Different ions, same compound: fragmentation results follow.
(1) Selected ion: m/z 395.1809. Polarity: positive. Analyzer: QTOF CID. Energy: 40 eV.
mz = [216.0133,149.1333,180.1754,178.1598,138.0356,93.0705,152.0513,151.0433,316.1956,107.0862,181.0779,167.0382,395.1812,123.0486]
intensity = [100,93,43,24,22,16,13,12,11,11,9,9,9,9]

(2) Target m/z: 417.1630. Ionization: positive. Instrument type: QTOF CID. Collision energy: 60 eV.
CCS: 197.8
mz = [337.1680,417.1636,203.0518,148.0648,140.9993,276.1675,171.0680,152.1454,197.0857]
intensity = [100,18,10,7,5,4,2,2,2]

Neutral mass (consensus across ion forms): 394.1736 from 395.1809 as [M+H]+; 394.1738 from 417.1630 as [M+Na]+
Formula	C20H27FN2O3S
Fragments	from the [M+Na]+ precursor, 337.1680 C19H23FN2NaO+
Smiles	CN(CC12CC3CC(CC(C3)C1)C2)C(=O)c1cc(F)ccc1NS(C)(=O)=O
